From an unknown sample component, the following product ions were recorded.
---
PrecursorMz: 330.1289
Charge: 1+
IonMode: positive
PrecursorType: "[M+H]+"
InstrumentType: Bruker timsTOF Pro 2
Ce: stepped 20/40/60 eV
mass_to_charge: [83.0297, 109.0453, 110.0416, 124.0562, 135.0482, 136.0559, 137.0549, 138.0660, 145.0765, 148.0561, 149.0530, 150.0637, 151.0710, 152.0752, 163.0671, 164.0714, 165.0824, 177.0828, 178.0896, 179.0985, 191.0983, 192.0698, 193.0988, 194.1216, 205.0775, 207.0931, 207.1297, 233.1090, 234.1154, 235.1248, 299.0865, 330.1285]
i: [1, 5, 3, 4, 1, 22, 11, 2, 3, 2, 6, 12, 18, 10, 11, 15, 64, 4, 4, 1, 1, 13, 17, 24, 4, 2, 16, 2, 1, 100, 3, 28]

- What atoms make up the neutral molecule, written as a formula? C14H20FN3O3S
- SMILES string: CCCN1CCN(C(=O)CS(=O)(=O)NC)c2cc(F)ccc21
- Name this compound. 2-(7-fluoro-4-propyl-1,2,3,4-tetrahydroquinoxalin-1-yl)-N-methyl-2-oxoethane-1-sulfonamide
